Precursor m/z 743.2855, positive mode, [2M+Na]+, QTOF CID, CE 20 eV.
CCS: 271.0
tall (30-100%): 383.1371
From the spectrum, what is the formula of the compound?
C22H20N2O3
Write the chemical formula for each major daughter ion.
383.1371 C22H20N2NaO3+
